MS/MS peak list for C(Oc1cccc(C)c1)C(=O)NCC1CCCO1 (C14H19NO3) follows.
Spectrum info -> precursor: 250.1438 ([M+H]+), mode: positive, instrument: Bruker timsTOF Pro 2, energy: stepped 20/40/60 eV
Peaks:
77.0400=78 <C6H5+>,85.0658=219 <C5H9O+>,
91.0553=1000 <C7H7+>,93.0710=105 <C7H9+>,
109.0657=127 <C7H9O+>,114.0922=106 <C6H12NO+>,
121.0656=576 <C8H9O+>,149.0606=116 <C9H9O2+>,
166.0871=376 <C9H12NO2+>,178.0869=68 <C10H12NO2+>,
232.1336=371 <C14H18NO2+>,250.1443=790 <C14H20NO3+>
CCS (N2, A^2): 162.2
